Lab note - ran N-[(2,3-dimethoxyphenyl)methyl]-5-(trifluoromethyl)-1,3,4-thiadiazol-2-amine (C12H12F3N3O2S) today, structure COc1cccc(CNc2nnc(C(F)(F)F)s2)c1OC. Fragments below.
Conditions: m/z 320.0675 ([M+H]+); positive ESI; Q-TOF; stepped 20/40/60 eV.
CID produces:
above 30% of base peak: 136.052, 151.076 [C9H11O2+], 135.045 [C8H7O2+]
5-30%: 91.055
below 5%: 121.065 [C8H9O+], 77.039
Ion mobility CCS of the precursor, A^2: 165.9
